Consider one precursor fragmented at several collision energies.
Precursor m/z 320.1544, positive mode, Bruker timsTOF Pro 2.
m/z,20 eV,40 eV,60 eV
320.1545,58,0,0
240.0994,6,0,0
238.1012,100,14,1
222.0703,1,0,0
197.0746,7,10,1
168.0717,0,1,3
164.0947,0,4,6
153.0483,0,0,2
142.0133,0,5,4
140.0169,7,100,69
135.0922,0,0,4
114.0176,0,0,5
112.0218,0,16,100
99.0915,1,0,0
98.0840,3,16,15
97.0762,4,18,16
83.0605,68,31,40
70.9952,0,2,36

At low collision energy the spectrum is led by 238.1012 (C11H16N3OS+); at high energy, 112.0218 (C5H6NS+) takes over.
Adduct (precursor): [M+H]+. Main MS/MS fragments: 238.1012 C11H16N3OS+; 140.0169 C6H6NOS+; 112.0218 C5H6NS+; 98.0840 C5H10N2+; 97.0762 C5H9N2+; 83.0605 C4H7N2+. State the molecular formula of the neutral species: C15H21N5OS. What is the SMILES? Cc1nc(C)c(C(=O)N2CCN(C)C(c3nccn3C)C2)s1.
